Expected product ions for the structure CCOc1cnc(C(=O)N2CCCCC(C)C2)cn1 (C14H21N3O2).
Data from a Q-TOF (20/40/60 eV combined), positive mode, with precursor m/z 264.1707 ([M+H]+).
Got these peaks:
# over 30%
95.024 123.056 151.051 264.171
# 5 to 30%
68.013 123.019
# up to 5%
180.077 236.139
Ion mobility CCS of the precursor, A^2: 161.0
